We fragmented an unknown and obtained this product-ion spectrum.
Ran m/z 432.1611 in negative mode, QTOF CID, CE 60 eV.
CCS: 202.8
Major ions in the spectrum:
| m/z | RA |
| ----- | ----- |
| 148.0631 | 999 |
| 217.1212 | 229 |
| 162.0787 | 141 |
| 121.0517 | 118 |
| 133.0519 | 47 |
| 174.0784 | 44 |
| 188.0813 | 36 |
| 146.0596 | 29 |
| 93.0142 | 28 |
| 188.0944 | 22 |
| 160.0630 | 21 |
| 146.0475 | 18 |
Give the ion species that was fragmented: [M+HCOO]-
Q: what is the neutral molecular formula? C18H19F2N7O
Connectivity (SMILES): Cn1ncc2c(N3CCN(C(=O)NCc4ccc(F)cc4F)CC3)ncnc21
Compound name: N-[(2,4-difluorophenyl)methyl]-4-{1-methyl-1H-pyrazolo[3,4-d]pyrimidin-4-yl}piperazine-1-carboxamide
